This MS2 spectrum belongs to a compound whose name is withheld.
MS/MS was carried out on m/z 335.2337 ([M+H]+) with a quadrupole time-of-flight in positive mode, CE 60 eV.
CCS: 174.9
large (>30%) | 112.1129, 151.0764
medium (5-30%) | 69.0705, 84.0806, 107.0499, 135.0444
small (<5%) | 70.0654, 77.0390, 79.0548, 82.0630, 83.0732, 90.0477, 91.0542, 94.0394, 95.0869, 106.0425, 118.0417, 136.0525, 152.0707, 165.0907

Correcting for [M+H]+, the parent compound comes out at 335.2337 - 1.0073 = 334.2264 Da.
A 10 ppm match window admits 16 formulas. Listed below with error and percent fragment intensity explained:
C19H30N2O3 +2.3 ppm, 99%
C14H31ClN6O +4.9 ppm, 83%
C14H28F2N6O -8.5 ppm, 85%
C19H30N2O3 was retained as the molecular formula: +2.3 ppm, RDBE 6, best fragment agreement.
MS2 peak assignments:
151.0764 C9H11O2+, loss of C10H20N2O
135.0444 C8H7O2+, loss of C11H24N2O
112.1129 C7H14N+, loss of C12H17NO3
107.0499 C7H7O+, loss of C12H24N2O2; hydroxybenzyl
84.0806 C5H10N+, loss of C14H21NO3; tetrahydropyridinium (piperidine type)
79.0548 C6H7+, loss of C13H24N2O3
69.0705 C5H9+, loss of C14H22N2O3
Cleaved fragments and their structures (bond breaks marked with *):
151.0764 *Cc1ccc(OC)c(OC)c1
135.0444 *c1ccc(OC)c(OC)c1
112.1129 *C1CCN(C)C(C)C1
Pretty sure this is COc1ccc(CCC(=O)N(C)C2CCN(C)C(C)C2)cc1OC - formula checks out as C19H30N2O3.
